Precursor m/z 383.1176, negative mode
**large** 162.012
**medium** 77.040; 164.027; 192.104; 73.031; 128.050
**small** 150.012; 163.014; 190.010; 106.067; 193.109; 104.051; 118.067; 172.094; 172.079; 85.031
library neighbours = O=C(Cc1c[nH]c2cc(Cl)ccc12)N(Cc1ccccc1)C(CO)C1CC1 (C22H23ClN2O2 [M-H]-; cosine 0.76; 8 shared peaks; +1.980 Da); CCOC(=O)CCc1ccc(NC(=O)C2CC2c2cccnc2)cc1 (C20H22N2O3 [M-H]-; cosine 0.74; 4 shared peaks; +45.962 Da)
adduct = [M-H]-
formula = C21H21ClN2O3
precursor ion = C21H20ClN2O3-
fragments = 164.027 C9H7ClN-; 162.012 C9H5ClN-; 77.040 C6H5-
smiles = CC(CN(Cc1ccccc1)C(=O)Cc1c[nH]c2cc(Cl)ccc12)C(=O)O
name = 3-[N-benzyl-2-(6-chloro-1H-indol-3-yl)acetamido]-2-methylpropanoic acid
instrument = Bruker timsTOF Pro 2
collision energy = 60 eV
ccs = 192.8
